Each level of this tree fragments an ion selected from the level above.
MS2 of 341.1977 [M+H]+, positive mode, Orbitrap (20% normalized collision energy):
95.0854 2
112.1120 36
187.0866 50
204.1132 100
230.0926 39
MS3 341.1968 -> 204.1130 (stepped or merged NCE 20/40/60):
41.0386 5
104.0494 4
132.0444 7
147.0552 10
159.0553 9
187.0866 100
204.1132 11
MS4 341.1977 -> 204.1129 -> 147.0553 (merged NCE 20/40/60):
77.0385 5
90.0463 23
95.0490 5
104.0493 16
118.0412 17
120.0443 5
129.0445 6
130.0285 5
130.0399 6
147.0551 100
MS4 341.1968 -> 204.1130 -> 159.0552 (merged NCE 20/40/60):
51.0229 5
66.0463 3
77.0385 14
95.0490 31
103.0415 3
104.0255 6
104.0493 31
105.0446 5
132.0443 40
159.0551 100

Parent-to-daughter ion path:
C19H25N4O2+ -(C8H11NO)-> C11H14N3O+ -(C3H7N)-> C8H7N2O+
C19H25N4O2+ -(C8H11NO)-> C11H14N3O+ -(C2H7N)-> C9H7N2O+
Q: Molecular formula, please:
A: C19H24N4O2
Q: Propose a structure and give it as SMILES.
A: CC(Cn1ncc2ccccc2c1=O)NC(=O)NC1CC2CCC1C2
